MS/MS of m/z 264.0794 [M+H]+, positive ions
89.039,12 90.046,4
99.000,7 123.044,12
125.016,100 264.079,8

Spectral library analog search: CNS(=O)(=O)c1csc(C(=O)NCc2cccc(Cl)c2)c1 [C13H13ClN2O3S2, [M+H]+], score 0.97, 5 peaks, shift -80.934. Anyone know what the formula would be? C14H14ClNO2. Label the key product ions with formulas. 125.016 C7H6Cl+; 123.044 C7H7O2+; 90.046 C7H6+; 89.039 C7H5+. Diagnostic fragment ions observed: 125.016 = chlorobenzyl. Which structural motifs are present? amide, benzene ring, furan, aryl chloride. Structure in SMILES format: Cc1cc(C)c(C(=O)NCc2ccc(Cl)cc2)o1. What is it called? N-[(4-chlorophenyl)methyl]-3,5-dimethylfuran-2-carboxamide. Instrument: Bruker timsTOF Pro 2. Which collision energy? stepped 20/40/60 eV. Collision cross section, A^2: 162.5.
